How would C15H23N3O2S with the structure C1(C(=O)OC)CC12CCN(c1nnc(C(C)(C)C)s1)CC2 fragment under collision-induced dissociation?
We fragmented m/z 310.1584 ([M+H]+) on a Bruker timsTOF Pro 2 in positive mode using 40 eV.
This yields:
m/e	I	annotation
170.0753	100	C7H12N3S+
141.0491	21	C6H9N2S+
93.0704	13	C7H9+
158.0754	11	C6H12N3S+
278.1320	9	C14H20N3OS+
120.0814	8	C8H10N+
121.0655	7	C8H9O+
310.1586	6	C15H24N3O2S+
